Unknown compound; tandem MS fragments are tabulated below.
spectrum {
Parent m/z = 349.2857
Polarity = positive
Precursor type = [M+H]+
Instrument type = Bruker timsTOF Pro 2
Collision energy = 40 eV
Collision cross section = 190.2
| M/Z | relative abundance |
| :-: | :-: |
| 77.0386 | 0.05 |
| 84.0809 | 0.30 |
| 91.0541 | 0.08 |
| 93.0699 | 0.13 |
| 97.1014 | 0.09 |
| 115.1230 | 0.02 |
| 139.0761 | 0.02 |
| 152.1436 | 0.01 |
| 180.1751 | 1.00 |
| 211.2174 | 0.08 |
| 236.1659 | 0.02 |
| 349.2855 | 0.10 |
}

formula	C21H36N2O2
name	N-methyl-N-[1-(4-methylcyclohexyl)piperidin-4-yl]-6-oxaspiro[2.5]octane-1-carboxamide
smiles	CC1CCC(N2CCC(N(C)C(=O)C3CC34CCOCC4)CC2)CC1
